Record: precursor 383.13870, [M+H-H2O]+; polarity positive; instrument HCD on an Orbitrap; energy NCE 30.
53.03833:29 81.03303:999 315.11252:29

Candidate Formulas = C24H20N2O4 (-0.8 ppm), C15H22FN6O4P (-1.1 ppm), C18H21N6O3P (+1.8 ppm), C13H23ClF2N6O4 (-4.4 ppm); 79 CHNOPSFCl formulas within 5 ppm
Formula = C24H20N2O4
Smiles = O=C(COc1ccc2ccccc2c1)Nc1ccccc1C(=O)NCc1ccco1
